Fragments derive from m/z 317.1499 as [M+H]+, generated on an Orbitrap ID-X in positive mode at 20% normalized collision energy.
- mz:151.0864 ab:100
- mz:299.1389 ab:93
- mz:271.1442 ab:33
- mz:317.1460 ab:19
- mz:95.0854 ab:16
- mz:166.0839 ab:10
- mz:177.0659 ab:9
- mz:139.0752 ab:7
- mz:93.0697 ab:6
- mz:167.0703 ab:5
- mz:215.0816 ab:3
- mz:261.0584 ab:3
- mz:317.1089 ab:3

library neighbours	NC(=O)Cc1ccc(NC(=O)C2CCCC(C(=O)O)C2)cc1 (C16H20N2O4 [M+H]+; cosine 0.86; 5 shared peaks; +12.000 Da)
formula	C17H20N2O4
fragments	299.1389 C17H19N2O3+, 271.1442 C16H19N2O2+, 177.0659 C9H9N2O2+, 167.0703 C9H11O3+, 151.0864 C8H11N2O+, 139.0752 C8H11O2+, 95.0854 C7H11+, 93.0697 C7H9+
smiles	CC(=O)Nc1ccc(NC(=O)C2CC(C)=CCC2C(=O)O)cc1
